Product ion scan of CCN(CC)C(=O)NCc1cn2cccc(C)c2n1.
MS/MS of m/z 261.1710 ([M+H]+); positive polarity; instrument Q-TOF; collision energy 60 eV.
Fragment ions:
> 30 %:
92.050	119.061	145.077
≤ 5 %:
65.039	72.045	91.055	117.057	118.065
